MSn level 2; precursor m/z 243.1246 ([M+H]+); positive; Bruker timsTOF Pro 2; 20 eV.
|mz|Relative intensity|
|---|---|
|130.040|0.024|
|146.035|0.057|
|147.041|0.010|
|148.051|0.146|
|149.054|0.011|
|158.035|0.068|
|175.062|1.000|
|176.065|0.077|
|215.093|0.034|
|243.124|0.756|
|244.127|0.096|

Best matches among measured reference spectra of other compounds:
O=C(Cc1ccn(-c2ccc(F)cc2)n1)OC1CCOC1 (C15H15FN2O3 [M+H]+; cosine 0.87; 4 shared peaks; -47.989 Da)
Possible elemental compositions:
C13H14N4O (+2.3 ppm), C10H15FN4O2 (-2.4 ppm), C9H20ClFN2O2 (-10.0 ppm); 13 CHNOPSFCl formulas within 10 ppm
Identify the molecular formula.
C13H14N4O
Annotate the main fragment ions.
175.062 C8H7N4O+; 158.035 C8H4N3O+; 148.051 C7H6N3O+
Molecular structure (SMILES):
O=C(c1cnn2ccncc12)N1CCC12CCC2
